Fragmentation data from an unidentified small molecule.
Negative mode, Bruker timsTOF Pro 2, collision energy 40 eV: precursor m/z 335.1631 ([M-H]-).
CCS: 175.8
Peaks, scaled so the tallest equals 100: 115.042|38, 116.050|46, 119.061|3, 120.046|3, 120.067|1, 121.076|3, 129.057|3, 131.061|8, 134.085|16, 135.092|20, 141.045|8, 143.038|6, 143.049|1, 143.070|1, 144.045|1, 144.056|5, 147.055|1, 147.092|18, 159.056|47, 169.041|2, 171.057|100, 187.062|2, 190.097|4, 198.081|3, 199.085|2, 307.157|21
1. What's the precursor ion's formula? C18H19N6O-
2. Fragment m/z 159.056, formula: C9H7N2O-
3. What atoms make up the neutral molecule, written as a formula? C18H20N6O
4. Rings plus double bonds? 12
5. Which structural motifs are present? amide; benzene ring; pyrrolidine; pyrazole
6. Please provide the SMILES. Cc1n[nH]c(C)c1C1CCCN1C(=O)c1ccc(-n2ccnn2)cc1
7. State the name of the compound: 1-{4-[2-(3,5-dimethyl-1H-pyrazol-4-yl)pyrrolidine-1-carbonyl]phenyl}-1H-1,2,3-triazole
